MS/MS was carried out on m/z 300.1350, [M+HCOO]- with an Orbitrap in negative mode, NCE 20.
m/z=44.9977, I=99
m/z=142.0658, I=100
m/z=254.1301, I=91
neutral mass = 255.1372
candidate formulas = C7H21N5O3S (+1.1 ppm), C15H17N3O (-1.4 ppm), C7H19ClFN7 (-2.6 ppm), C10H17F4N3 (+3.7 ppm), C8H14FN9 (+4.6 ppm)
formula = C15H17N3O
precursor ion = C16H18N3O3-
fragments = 254.1301 C15H16N3O-, 142.0658 C10H8N-
smiles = O=C(Nc1cccc2ccccc12)NC1CCNC1
